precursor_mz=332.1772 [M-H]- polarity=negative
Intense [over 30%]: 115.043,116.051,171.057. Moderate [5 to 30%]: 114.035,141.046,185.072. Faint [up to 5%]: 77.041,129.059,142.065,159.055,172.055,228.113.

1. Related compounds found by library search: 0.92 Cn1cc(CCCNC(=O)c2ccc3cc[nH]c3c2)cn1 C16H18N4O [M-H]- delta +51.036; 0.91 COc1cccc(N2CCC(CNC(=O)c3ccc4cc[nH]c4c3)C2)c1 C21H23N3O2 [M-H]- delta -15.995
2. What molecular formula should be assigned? C21H23N3O
3. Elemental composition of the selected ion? C21H22N3O-
4. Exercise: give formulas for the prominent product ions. 171.057 C10H7N2O-, 116.051 C8H6N-, 115.043 C8H5N-
5. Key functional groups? amide; tertiary amine; benzene ring; indole
6. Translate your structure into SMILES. O=C(NCCCN1CCc2ccccc2C1)c1ccc2cc[nH]c2c1
7. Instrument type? Bruker timsTOF Pro 2
8. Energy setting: 60 eV
9. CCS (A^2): 185.0
